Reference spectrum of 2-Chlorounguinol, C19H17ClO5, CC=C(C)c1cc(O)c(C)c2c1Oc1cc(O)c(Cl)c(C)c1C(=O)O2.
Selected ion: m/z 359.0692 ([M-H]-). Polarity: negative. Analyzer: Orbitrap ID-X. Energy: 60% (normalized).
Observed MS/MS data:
strong (>30%): 138.9955 [C7H4ClO-] 251.0702 257.0364 259.0155 [C14H8ClO3-] 267.1015 [C17H15O3-] 285.0309 [C16H10ClO3-] 299.0465 [C17H12ClO3-] 300.0544 [C17H13ClO3-] 303.0415 [C16H12ClO4-]
medium (5-30%): 182.9851 [C8H4ClO3-] 260.0232 [C14H9ClO3-] 288.0183 [C15H9ClO4-]
